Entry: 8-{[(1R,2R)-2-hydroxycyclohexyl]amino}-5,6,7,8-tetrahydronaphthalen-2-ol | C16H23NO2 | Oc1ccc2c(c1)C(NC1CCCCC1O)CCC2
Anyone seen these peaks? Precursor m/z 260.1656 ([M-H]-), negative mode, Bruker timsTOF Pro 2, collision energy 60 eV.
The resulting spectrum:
117.0351 46
119.0509 53
130.0406 52
131.0391 32
132.0432 42
143.0516 276
145.0659 999
160.0755 32
181.0552 45
Collision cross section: 170.2
